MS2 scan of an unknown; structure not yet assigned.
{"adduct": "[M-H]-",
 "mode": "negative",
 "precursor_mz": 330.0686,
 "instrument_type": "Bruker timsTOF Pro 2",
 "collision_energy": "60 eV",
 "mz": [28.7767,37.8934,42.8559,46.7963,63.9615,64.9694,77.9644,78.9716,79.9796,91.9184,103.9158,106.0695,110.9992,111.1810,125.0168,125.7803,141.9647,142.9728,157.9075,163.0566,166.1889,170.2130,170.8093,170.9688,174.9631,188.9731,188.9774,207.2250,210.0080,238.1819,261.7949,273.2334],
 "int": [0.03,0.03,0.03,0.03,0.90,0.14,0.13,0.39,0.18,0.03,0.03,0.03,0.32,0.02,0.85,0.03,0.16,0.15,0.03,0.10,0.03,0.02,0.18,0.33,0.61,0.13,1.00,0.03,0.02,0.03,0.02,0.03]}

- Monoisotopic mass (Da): 331.0757
- What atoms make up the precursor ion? C13H17ClN3O3S-
- Note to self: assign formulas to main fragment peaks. 188.9774 C7H6ClO2S-; 125.0168 C7H6Cl-; 63.9615 O2S-
- Any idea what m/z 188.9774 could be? C7H6ClO2S-
- What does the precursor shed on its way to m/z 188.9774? C6H11N3O
- what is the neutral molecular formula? C13H18ClN3O3S
- double_bond_equivalents: 6
- Functional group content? sulfonamide; urea; benzene ring; pyrrolidine; aryl chloride
- Write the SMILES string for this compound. Cc1cc(Cl)ccc1S(=O)(=O)NCC1CCN(C(N)=O)C1
- Any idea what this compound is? 3-[(4-chloro-2-methylbenzenesulfonamido)methyl]pyrrolidine-1-carboxamide
